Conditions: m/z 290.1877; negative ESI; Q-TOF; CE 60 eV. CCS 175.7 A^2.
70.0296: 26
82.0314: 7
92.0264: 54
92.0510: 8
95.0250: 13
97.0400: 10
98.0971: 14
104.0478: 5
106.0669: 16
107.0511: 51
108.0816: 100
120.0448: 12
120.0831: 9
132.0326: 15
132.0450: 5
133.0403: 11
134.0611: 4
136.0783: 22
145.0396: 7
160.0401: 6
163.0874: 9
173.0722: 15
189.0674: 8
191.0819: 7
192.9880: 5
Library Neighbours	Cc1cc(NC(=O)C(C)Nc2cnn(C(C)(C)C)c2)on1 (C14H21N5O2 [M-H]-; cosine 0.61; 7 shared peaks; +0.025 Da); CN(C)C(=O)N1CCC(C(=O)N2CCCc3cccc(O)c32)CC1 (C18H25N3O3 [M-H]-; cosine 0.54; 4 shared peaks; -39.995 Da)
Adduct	[M-H]-
Candidate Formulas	C16H25N3O2 (+1.0 ppm), C13H26FN3O3 (-2.9 ppm), C14H30NO3P (-4.6 ppm); 8 CHNOPSFCl formulas within 10 ppm
Formula	C16H25N3O2
Precursor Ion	C16H24N3O2-
Fragments	173.0722 C10H9N2O-; 136.0783 C8H10NO-; 132.0326 C7H4N2O-; 108.0816 C7H10N-; 107.0511 C7H7O-; 106.0669 C7H8N-; 98.0971 C6H12N-; 70.0296 C3H4NO-
Rdbe	6
Smiles	CC(C)CN1CCN(C(=O)c2cc[nH]c2C(C)C)CC1=O
